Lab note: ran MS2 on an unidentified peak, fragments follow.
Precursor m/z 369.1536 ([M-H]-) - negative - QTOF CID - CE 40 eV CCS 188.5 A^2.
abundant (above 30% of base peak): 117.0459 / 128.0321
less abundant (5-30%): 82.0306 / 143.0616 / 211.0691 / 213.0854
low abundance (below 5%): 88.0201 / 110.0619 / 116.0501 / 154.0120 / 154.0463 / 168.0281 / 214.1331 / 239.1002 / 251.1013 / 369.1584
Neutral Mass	370.1605
Fragments	143.0616 C9H7N2-, 128.0321 C6H4F2N-, 117.0459 C7H5N2-
Formula	C20H20F2N4O
Rdbe	12
Groups	amide, tertiary amine, aniline nitrogen, nitrile, benzene ring, aryl fluoride
Smiles	N#Cc1ccccc1N1CCCN(CC(=O)Nc2ccc(F)c(F)c2)CC1
